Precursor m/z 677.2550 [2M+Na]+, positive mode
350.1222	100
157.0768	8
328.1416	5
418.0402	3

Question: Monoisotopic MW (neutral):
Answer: 327.1331
Question: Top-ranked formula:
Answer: C16H17N5O3
Question: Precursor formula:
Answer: C32H34N10NaO6+
Question: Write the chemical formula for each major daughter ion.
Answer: 350.1222 C16H17N5NaO3+, 157.0768 C10H9N2+
Question: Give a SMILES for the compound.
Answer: O=C1CNC(=O)N1CC(=O)N(C)Cc1cc(-c2ccccc2)[nH]n1
Question: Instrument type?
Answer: Bruker timsTOF Pro 2
Question: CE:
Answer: 20/40/60 eV combined
Question: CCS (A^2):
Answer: 249.3
